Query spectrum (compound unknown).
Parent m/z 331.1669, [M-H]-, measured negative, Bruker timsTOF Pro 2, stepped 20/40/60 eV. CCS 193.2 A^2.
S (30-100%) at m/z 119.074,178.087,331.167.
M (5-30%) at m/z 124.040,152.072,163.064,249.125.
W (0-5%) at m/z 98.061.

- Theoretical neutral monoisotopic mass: 332.1736
- Can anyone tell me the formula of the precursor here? C18H23N2O4-
- Fragmentation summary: 249.125 C13H17N2O3-; 178.087 C10H12NO2-; 163.064 C9H9NO2-; 152.072 C8H10NO2-; 119.074 C8H9N-
- Which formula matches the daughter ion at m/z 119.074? C8H9N-
- Single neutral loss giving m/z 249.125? C5H6O
- Proposed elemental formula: C18H24N2O4
- What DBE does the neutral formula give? 8
- Which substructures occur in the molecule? ester, amide, methoxy, benzene ring
- What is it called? methyl 5-[2-(cyclobutylformamido)propanamido]-2,3-dimethylbenzoate
- SMILES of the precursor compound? N(C(=O)C(C)NC(=O)C1CCC1)c1cc(C)c(C)c(C(=O)OC)c1
